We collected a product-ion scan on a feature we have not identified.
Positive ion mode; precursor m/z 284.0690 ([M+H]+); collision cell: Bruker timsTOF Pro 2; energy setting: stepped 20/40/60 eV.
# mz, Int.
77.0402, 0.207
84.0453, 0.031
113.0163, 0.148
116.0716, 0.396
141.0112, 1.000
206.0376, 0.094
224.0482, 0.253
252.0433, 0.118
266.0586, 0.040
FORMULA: C13H14ClNO4
SMILES: COC(=O)C1(NC(=O)Cc2cc(Cl)ccc2O)CC1
